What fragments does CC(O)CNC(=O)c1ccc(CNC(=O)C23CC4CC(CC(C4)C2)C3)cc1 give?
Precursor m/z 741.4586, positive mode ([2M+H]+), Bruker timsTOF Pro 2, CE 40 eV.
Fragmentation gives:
# s > 30 %
371.2339 [C22H31N2O3+]
# m 5–30 %
296.1646 [C19H22NO2+]
# w ≤ 5 %
314.1755 [C19H24NO3+]
